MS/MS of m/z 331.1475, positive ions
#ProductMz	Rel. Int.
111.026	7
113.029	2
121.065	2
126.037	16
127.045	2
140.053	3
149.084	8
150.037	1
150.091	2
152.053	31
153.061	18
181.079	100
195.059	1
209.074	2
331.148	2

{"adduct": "[M+H]+", "neutral_mass": "330.1402", "formula": "C18H22N2O2S", "fragments": "181.079 C9H13N2S+, 153.061 C8H11NS+, 152.053 C8H10NS+", "smiles": "Cc1cccc(OCC(=O)N(C)C2CCCc3nc(C)sc32)c1", "instrument": "Orbitrap ID-X", "collision_energy": "NCE 45"}
